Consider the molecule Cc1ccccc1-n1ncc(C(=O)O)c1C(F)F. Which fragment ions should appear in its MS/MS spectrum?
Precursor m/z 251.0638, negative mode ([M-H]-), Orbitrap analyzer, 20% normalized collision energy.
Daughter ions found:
# 30-100%
207.073
# 5-30%
140.050, 187.067
# 0-5%
160.056, 251.063
